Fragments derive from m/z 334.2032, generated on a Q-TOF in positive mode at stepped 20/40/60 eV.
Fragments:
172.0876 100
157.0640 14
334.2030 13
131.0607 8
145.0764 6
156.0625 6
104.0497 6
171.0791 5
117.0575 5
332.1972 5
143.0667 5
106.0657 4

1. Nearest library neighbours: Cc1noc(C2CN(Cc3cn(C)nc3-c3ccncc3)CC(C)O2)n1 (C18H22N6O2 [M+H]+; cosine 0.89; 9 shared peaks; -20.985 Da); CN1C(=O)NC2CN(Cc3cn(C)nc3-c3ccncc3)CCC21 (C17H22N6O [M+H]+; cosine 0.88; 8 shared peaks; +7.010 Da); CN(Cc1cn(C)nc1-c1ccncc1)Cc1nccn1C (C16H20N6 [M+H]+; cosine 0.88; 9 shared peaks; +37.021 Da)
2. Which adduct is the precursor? [M+H]+
3. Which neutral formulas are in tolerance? C17H32FNS2 (-0.3 ppm), C20H23N5 (+1.7 ppm), C12H24F5N5 (+2.2 ppm), C12H27N7O2S (+3.7 ppm), C15H29FN3O2P (-6.7 ppm); 22 CHNOPSFCl formulas within 10 ppm
4. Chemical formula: C20H23N5
5. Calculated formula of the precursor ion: C20H24N5+
6. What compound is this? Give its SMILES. Cn1cc(CN2CC(N)C(c3ccccc3)C2)c(-c2ccncc2)n1
